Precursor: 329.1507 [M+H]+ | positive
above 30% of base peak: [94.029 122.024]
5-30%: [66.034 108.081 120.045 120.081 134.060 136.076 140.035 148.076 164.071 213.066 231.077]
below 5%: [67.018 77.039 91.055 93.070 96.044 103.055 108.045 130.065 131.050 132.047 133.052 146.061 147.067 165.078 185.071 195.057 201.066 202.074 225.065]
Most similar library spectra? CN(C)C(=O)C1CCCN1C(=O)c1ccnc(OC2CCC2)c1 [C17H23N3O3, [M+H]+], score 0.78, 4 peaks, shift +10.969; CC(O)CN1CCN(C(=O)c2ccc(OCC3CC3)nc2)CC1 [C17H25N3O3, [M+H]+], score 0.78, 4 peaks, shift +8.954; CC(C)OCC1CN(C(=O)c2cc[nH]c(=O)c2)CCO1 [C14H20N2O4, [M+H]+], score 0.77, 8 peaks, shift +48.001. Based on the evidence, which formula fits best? C18H20N2O4. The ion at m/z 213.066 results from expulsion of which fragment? C6H12O2. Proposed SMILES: CC(C)n1ccc(C(=O)Nc2ccccc2OC2COC2)cc1=O. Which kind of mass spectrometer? Bruker timsTOF Pro 2. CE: 40 eV. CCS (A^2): 171.7.
